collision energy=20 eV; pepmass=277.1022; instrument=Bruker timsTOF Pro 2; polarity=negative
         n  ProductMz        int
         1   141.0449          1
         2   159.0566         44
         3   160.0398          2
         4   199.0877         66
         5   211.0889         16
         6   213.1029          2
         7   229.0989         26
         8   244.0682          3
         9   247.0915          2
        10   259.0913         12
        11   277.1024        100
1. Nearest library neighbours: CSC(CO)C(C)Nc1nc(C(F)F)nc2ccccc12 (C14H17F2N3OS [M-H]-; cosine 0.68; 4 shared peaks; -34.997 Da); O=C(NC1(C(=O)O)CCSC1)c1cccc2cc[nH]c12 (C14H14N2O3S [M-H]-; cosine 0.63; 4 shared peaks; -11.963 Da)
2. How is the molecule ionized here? [M-H]-
3. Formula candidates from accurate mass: C14H18N2O2S (+2.1 ppm), C11H16F6O (-3.8 ppm), C7H15FN8OS (+7.6 ppm), C16H16F2O2 (-8.5 ppm); 27 CHNOPSFCl formulas within 10 ppm
4. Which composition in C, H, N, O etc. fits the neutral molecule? C14H18N2O2S
5. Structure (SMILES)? CSC(CO)C(C)NC(=O)c1cccc2cc[nH]c12
